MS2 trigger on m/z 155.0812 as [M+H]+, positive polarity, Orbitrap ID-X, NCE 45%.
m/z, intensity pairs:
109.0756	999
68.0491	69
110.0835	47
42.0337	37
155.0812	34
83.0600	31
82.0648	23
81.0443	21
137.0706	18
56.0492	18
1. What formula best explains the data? C7H10N2O2
2. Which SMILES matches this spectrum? Cc1cc(CC(=O)O)n(C)n1
